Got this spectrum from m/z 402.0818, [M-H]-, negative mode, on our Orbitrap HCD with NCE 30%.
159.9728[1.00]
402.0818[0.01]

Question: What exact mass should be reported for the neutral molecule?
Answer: 403.0888
Question: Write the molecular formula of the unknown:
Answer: C17H23Cl2N3O2S
Question: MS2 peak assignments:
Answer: 159.9728 C6H4Cl2N-
Question: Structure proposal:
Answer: Clc1cc(NC(=O)NCC2(N3CCOCC3)CCSCC2)ccc1Cl
